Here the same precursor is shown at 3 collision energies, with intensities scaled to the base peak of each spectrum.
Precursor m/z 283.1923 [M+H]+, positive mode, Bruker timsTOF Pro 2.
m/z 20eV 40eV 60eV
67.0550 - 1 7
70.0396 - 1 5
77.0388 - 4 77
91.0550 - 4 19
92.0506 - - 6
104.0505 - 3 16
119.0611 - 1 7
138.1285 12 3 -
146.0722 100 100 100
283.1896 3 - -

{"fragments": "146.0722 C8H8N3+; 138.1285 C9H16N+; 91.0550 C7H7+; 77.0388 C6H5+", "formula": "C17H22N4", "smiles": "c1ccc(-n2cnnc2CNCC2CCC3CC3C2)cc1"}
